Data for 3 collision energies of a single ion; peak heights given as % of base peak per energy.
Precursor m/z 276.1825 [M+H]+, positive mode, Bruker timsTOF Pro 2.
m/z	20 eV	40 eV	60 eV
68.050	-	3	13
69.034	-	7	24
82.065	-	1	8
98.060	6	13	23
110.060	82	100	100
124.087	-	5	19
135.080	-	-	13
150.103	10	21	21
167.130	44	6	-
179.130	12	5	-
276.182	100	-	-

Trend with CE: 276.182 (C14H22N5O+) dominant early, 110.060 (C6H8NO+) dominant late.
1. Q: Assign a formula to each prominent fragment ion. 179.130 C9H15N4+, 167.130 C8H15N4+, 150.103 C8H12N3+, 124.087 C6H10N3+, 110.060 C6H8NO+, 98.060 C5H8NO+, 68.050 C4H6N+
2. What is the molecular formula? C14H21N5O
3. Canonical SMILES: CCc1nc2n(n1)CC(NCc1nc(C)c(C)o1)CC2
